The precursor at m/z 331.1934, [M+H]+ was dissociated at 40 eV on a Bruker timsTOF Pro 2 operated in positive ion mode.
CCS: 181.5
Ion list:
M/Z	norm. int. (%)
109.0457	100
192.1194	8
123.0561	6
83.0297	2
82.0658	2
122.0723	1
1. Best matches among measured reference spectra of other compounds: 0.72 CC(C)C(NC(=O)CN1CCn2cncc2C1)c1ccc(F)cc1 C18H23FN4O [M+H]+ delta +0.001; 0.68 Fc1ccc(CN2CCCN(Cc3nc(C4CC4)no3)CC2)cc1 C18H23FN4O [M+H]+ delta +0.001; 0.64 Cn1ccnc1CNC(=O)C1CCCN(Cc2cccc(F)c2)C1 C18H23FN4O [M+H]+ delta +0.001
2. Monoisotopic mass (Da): 330.1856
3. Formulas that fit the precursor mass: C10H25ClF2N8 (+0.7 ppm), C18H23FN4O (+1.6 ppm), C15H24F2N4O2 (-1.8 ppm); 30 CHNOPSFCl formulas within 10 ppm
4. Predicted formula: C18H23FN4O
5. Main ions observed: 192.1194 C12H15FN+; 123.0561 C6H7N2O+; 109.0457 C7H6F+
6. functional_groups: amide; tertiary amine; benzene ring; piperidine; pyrazole; aryl fluoride
7. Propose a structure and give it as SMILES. CCc1cc(C(=O)NC2CCN(Cc3ccc(F)cc3)CC2)[nH]n1
8. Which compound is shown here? 3-ethyl-N-{1-[(4-fluorophenyl)methyl]piperidin-4-yl}-1H-pyrazole-5-carboxamide
